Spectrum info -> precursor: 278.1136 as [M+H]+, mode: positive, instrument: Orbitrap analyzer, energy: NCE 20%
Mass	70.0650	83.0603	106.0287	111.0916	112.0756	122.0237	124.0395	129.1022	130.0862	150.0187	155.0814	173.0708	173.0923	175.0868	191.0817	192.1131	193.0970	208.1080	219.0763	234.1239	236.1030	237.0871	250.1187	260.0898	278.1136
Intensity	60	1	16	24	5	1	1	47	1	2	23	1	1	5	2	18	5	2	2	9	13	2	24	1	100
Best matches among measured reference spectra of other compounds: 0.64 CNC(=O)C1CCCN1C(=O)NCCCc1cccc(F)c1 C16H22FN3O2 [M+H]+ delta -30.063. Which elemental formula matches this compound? C13H15N3O4. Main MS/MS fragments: 129.1022 C6H13N2O+; 111.0916 C6H11N2+; 70.0650 C4H8N+. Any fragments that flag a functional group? 70.0650 = pyrrolinium (proline/pyrrolidine immonium). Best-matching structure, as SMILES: CC(=O)NC1CCN(C(=O)c2ccc(C(=O)O)nc2)C1.
